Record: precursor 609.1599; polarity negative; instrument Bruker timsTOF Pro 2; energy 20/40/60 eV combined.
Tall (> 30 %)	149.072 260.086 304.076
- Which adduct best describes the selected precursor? [2M-H]-
- Write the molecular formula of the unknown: C14H15N3O3S
- What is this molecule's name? 6-{ethyl[2-(1,3-thiazol-2-yl)ethyl]carbamoyl}pyridine-3-carboxylic acid
- Structure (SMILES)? OC(=O)c1ccc(C(=O)N(CC)CCc2nccs2)nc1
